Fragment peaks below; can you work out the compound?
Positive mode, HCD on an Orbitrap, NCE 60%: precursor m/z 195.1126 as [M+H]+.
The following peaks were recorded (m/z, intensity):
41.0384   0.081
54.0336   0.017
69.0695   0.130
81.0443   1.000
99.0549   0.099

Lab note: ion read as [M+H]+, so M = 195.1126 - 1.0073 = 194.1053 Da.
2 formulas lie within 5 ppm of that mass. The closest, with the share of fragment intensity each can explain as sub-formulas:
C10H14N2O2 -1.1 ppm, 100%
C5H15ClN6 +3.4 ppm, 16%
The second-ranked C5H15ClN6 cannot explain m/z 99.0549, whereas C10H14N2O2 assigns it as C4H7N2O+.
Most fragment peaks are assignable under C10H14N2O2, so it is kept (-1.1 ppm, RDBE 5).
Fragments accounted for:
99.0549 C4H7N2O+, loss of C6H8O
81.0443 C4H5N2+, loss of C6H10O2
69.0695 C5H9+, loss of C5H6N2O2
41.0384 C3H5+, loss of C7H10N2O2
Our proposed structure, O=C(O)Cc1ccn(C2CCCC2)n1, matches the formula C10H14N2O2.
